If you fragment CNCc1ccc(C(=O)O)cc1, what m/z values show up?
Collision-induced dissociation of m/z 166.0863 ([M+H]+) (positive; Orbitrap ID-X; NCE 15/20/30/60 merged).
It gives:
ABUNDANT, over 30%: 107.0488 [C7H7O+],135.0438 [C8H7O2+]. LESS ABUNDANT, 5 to 30%: 79.0539 [C6H7+],95.0489 [C6H7O+],166.0863 [C9H12NO2+]. LOW ABUNDANCE, up to 5%: 53.0384,77.0383 [C6H5+].
